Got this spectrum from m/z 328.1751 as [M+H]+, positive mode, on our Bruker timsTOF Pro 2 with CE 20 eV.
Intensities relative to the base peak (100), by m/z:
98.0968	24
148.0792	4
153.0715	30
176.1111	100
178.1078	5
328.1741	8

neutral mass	327.1668
precursor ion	C17H27FNO2S+
fragments	176.1111 C8H18NOS+, 153.0715 C9H10FO+, 98.0968 C6H12N+
formula	C17H26FNO2S
rdbe	5
groups	methoxy; secondary amine; benzene ring; aryl fluoride
smiles	COc1cc(C(C)NC2CCCCC2S(=O)CC)ccc1F
